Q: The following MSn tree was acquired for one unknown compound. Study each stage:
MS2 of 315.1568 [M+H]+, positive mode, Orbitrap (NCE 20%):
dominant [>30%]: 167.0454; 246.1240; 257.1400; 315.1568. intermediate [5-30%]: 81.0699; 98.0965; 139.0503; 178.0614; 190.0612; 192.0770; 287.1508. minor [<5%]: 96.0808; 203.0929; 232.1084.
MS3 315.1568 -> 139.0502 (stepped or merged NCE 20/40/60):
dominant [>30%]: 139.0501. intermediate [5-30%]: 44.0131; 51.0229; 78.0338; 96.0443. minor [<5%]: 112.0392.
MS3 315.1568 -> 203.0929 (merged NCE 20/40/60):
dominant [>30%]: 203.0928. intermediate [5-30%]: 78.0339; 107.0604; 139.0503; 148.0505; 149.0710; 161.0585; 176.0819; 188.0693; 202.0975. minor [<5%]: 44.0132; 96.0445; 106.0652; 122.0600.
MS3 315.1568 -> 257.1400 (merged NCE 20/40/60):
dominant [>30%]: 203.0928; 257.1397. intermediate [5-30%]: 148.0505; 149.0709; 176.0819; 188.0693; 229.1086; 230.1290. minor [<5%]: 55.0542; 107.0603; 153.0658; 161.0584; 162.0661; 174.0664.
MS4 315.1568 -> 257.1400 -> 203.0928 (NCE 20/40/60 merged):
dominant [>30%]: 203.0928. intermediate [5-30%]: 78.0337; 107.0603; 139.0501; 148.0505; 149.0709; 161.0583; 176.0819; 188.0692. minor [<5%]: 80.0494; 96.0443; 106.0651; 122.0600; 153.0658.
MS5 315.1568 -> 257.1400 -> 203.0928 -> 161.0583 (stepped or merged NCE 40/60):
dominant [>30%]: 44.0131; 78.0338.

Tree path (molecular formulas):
C15H19N6O2+ -(CH2N2O)-> C14H17N4O+ -(C4H6)-> C10H11N4O+ -(C2H4N)-> C8H7N3O+
formula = C15H18N6O2
smiles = NC(=O)c1ccc(C(=O)N2CCCC(Cn3ccnn3)C2)nc1
